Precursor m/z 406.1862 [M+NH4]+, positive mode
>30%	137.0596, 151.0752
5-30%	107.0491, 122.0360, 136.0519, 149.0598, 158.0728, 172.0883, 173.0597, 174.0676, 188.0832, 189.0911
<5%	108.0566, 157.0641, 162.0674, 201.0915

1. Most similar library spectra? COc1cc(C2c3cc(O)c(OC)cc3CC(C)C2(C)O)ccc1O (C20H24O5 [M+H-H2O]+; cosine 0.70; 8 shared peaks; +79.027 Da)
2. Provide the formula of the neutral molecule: C21H24O7
3. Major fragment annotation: 172.0883 C12H12O+, 151.0752 C9H11O2+, 137.0596 C8H9O2+
4. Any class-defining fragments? 107.0491 = hydroxybenzyl
5. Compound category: Furanoid lignans
6. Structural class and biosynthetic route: Shikimates and Phenylpropanoids; Lignans
7. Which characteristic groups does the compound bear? lactone, phenol, alcohol, methoxy, benzene ring
8. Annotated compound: Trachelogenin
9. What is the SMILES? COc1cc(CC2(O)C(=O)OCC2Cc2ccc(OC)c(OC)c2)ccc1O
10. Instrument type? Orbitrap ID-X
11. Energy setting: 60% (normalized)
